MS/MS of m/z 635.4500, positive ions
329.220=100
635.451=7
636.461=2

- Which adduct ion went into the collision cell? [2M+Na]+
- Enter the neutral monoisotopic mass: 306.2307
- Molecular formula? C18H30N2O2
- State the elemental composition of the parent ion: C36H60N4NaO4+
- Note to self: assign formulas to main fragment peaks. 329.220 C18H30N2NaO2+
- How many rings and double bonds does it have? 5
- Which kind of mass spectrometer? Bruker timsTOF Pro 2
- CE: 20/40/60 eV combined
- Collision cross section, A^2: 266.4
